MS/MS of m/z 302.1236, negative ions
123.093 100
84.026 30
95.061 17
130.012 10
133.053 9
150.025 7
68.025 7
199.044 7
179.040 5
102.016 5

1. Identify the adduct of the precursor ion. [M-H]-
2. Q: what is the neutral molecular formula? C12H16F3N5O
3. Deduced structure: O=C(NC1CC1C(F)(F)F)c1cnnn1C1CCNCC1
4. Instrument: Bruker timsTOF Pro 2
5. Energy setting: 40 eV
6. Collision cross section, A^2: 177.1
